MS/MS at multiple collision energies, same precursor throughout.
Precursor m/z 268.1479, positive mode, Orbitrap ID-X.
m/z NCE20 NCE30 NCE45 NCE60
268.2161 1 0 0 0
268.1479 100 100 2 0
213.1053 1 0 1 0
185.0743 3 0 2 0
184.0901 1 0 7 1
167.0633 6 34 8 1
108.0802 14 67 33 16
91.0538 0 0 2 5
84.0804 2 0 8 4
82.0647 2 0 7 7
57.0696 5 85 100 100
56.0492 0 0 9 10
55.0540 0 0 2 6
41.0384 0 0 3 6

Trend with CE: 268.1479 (C13H22N3OS+) dominant early, 57.0696 (C4H9+) dominant late.
adduct: [M+H]+
fragments: 167.0633 C8H11N2S+, 57.0696 C4H9+, 56.0492 C3H6N+
formula: C13H21N3OS
smiles: C(=O)(Nc1ncc(C2CCNCC2)s1)C(C)(C)C
